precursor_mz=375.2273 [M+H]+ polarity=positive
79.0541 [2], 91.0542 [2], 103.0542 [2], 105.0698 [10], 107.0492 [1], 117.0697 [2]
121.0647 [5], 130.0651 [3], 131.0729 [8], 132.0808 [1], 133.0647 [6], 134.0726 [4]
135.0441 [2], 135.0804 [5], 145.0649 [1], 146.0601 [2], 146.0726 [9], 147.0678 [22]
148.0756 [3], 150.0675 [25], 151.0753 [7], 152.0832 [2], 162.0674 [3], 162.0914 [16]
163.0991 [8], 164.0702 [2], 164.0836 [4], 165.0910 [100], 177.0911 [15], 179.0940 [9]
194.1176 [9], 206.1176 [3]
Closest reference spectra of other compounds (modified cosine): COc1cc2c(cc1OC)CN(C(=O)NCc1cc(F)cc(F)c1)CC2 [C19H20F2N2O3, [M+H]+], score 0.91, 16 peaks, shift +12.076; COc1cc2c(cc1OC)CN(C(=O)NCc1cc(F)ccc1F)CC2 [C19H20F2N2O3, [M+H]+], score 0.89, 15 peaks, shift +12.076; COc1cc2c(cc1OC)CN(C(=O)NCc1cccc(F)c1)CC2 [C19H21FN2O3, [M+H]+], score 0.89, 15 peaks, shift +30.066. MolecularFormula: C21H30N2O4. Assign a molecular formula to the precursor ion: C21H31N2O4+. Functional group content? methoxy; primary amine; benzene ring. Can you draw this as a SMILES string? COc1cc(CCN)c(Cc2cc(OC)c(OC)cc2CCN)cc1OC. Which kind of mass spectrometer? Orbitrap ID-X. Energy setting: 60% (normalized).
